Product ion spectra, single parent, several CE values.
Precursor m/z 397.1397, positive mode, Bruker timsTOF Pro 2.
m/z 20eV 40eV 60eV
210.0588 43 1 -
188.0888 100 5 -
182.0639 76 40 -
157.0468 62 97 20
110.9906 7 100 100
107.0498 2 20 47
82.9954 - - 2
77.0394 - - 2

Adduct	[M+H]+
Fragments	210.0588 C10H12NO2S+, 188.0888 C9H12F2NO+, 182.0639 C9H12NOS+, 157.0468 C8H7F2O+
Formula	C19H22F2N2O3S
Smiles	CC(C)C(NC(=O)c1cccs1)C(=O)N(C)Cc1ccc(OC(F)F)cc1
Name	N-{[4-(difluoromethoxy)phenyl]methyl}-N,3-dimethyl-2-[(thiophen-2-yl)formamido]butanamide
